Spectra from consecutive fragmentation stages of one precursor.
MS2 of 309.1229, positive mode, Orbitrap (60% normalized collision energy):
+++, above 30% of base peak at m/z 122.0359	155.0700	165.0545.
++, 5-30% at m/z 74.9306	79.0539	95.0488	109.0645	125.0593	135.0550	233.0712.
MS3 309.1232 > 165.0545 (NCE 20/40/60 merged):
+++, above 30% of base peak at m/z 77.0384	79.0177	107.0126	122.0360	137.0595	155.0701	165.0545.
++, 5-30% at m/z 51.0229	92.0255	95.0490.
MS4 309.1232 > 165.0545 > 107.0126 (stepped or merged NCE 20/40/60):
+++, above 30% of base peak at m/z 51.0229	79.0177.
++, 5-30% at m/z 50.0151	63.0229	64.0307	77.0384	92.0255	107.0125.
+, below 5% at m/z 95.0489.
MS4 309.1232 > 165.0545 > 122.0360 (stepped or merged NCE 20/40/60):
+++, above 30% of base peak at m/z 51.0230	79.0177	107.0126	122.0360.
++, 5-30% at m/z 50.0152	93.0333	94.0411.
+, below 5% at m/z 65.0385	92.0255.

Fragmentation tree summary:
C18H17N2O3+ -(C9H8N2)-> C9H9O3+ -(C3H6O)-> C6H3O2+
C18H17N2O3+ -(C9H8N2)-> C9H9O3+ -(C2H3O)-> C7H6O2+
Precursor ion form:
[M+H]+
Empirical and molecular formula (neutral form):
C18H16N2O3
Structure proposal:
COc1cc(OC)cc(C(=O)Nc2cccc3cccnc23)c1
